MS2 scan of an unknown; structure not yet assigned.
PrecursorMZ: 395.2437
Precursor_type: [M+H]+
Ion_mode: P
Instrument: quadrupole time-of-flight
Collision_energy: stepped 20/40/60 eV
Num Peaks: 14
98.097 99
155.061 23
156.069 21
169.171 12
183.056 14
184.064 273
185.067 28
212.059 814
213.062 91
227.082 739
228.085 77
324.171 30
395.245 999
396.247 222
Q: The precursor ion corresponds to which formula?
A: C23H31N4O2+
Q: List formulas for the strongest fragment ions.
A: 227.082 C13H11N2O2+; 212.059 C12H8N2O2+; 184.064 C11H8N2O+
Q: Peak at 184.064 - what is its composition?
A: C11H8N2O+
Q: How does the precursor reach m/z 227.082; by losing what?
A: C10H20N2
Q: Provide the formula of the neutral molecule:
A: C23H30N4O2
Q: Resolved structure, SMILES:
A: O(C)c1ccccc1Nc1ncccc1C(=O)N1CCCC(N2CCCC2)CC1
Q: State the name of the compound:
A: N-(2-methoxyphenyl)-3-[4-(pyrrolidin-1-yl)azepane-1-carbonyl]pyridin-2-amine
